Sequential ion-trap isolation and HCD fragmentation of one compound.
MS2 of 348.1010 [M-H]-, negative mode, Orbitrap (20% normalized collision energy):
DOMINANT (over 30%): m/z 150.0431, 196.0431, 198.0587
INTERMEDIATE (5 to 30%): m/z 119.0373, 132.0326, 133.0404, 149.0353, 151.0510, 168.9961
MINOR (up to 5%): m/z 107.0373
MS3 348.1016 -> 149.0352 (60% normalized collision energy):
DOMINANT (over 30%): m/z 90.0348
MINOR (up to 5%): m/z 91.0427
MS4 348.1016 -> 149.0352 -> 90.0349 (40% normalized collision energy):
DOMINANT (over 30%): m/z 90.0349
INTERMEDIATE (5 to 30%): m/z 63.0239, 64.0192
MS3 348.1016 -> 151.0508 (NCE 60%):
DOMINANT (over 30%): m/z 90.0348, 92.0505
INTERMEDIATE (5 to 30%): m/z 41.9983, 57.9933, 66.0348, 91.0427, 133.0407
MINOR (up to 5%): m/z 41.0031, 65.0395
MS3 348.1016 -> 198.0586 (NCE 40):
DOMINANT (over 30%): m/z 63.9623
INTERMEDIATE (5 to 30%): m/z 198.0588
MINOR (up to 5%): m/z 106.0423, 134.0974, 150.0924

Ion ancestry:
C16H18N3O4S- -(C9H13NO2S)-> C7H5N2O2- -(CHNO2)-> C6H4N-
C16H18N3O4S- -(C9H11NO2S)-> C7H7N2O2-
C16H18N3O4S- -(C7H6N2O2)-> C9H12NO2S-
formula	C16H19N3O4S
class	Benzene and substituted derivatives / Benzenesulfonamides
smiles	CN(C)Cc1ccc(S(=O)(=O)n2ccc(C=CC(=O)NO)c2)cc1
name	Resminostat
